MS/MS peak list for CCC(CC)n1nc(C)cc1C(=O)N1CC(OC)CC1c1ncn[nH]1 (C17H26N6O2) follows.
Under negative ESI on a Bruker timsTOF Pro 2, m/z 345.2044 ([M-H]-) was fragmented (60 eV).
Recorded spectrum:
intermediate | 82.0407 [C3H4N3-] 91.0300 [C5H3N2-] 92.0259 [C4H2N3-] 94.0432 107.0487 118.0421 [C6H4N3-] 122.0357 [C5H4N3O-] 161.0489
dominant | 81.0464 [C4H5N2-] 106.0410 [C5H4N3-] 108.0566 [C5H6N3-] 133.0530 [C6H5N4-]
